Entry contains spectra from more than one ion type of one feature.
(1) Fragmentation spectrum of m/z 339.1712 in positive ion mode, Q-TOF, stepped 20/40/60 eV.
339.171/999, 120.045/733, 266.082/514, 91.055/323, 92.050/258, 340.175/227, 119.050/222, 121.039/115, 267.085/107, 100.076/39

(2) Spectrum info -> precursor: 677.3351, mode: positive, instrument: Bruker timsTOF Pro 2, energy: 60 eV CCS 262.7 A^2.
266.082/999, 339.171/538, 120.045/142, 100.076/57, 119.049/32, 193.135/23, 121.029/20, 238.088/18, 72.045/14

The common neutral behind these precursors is 338.1639 from 339.1712 as [M+H]+; 338.1639 from 677.3351 as [2M+H]+.
- What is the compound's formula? C20H22N2O3
- For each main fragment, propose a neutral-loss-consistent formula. from the [2M+H]+ precursor, 339.171 C20H23N2O3+; 266.082 C16H12NO3+; 120.045 C7H6NO+; 119.049 C8H7O+; 100.076 C5H10NO+
- SMILES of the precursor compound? CCN(CC)C(=O)c1ccc(NC(=O)C2Cc3ccccc3O2)cc1
